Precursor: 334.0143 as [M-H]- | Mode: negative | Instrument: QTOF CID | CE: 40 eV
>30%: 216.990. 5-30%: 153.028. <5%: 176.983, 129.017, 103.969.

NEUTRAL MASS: 335.0210
FORMULA: C11H11F2N3O3S2
SMILES: COC(C)c1nsc(NS(=O)(=O)c2ccc(F)c(F)c2)n1
